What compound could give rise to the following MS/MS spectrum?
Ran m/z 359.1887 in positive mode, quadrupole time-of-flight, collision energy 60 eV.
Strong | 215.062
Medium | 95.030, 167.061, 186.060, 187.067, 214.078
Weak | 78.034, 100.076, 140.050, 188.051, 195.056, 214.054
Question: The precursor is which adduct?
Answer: [M+H]+
Question: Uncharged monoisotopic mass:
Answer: 358.1805
Question: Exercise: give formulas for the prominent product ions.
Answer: 215.062 C12H8FN2O+; 214.078 C12H9FN3+; 187.067 C11H8FN2+
Question: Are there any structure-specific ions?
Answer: 100.076 = methylene-morpholinium
Question: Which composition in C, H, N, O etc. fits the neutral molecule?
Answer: C19H23FN4O2
Question: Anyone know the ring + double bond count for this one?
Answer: 10
Question: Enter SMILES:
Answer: O=C(NCCCN1CCOCC1)c1cccnc1Nc1cccc(F)c1
